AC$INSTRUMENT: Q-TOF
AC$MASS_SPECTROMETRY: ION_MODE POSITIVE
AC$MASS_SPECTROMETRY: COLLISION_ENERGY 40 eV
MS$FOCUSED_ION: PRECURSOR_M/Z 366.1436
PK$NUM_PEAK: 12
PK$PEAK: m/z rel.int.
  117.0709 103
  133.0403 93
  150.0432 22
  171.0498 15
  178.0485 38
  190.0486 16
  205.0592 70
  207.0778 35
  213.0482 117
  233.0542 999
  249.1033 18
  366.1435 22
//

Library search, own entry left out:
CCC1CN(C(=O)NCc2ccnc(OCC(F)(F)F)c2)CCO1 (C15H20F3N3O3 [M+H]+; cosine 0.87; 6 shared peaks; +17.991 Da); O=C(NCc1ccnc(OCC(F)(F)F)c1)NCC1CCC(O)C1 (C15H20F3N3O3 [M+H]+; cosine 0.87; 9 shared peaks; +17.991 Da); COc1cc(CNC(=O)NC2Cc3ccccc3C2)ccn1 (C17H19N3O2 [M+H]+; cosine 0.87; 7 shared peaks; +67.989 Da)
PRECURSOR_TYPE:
[M+H]+
Neutral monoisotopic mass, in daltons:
365.1351
Formulas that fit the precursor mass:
C18H18F3N3O2 (+3.3 ppm), C14H25FN3O3PS (+6.8 ppm), C23H18F3N (-7.7 ppm), C18H24ClN3OS (+9.5 ppm); 89 CHNOPSFCl formulas within 10 ppm
Formula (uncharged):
C18H18F3N3O2
Major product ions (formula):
233.0542 C9H8F3N2O2+; 213.0482 C9H7F2N2O2+; 205.0592 C8H8F3N2O+
Proposed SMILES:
FC(F)(F)COc1cc(CNC(=O)NC2Cc3ccccc3C2)ccn1
